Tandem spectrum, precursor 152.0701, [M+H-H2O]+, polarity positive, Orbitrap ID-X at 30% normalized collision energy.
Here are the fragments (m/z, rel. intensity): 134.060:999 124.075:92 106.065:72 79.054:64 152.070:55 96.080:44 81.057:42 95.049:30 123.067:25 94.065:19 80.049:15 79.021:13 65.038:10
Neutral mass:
169.0739
Elemental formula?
C8H11NO3
Class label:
Pyridoxines
Which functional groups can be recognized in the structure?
alcohol; pyridine
Which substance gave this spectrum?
pyridoxine
Inferred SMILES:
Cc1ncc(CO)c(CO)c1O
Which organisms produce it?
Homo sapiens, Escherichia coli
